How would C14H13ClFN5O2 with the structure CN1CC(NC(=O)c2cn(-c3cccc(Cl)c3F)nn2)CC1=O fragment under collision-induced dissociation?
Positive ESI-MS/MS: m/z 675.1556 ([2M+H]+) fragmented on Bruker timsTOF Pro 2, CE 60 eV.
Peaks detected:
5 to 30%:
99.055 141.066
over 30%:
98.060
